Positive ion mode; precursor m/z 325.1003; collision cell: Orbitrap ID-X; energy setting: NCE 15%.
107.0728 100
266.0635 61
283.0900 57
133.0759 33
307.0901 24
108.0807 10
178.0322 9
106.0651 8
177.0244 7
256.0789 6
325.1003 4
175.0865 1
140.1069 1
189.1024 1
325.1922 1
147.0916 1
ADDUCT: [M+H]+
CANDIDATE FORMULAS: C9H20Cl2F2N4O2 (-0.4 ppm), C18H16N2O2S (-0.7 ppm), C11H16N8S2 (-2.8 ppm), C13H11F3N6O (-5.0 ppm); 36 CHNOPSFCl formulas within 5 ppm
FORMULA: C18H16N2O2S
GROUPS: ester, aniline nitrogen, benzene ring, thiophene
SMILES: C(=NN(C)c1ccccc1)c1sc2ccccc2c1OC(C)=O
